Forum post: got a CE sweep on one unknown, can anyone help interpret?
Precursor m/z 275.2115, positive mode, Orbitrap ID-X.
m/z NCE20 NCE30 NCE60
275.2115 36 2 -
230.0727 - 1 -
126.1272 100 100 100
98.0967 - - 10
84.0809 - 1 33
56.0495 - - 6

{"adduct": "[M+H]+", "formula": "C17H26N2O", "smiles": "CCCN1CCCCC1C(=O)Nc1c(C)cccc1C", "name": "Ropivacaine"}
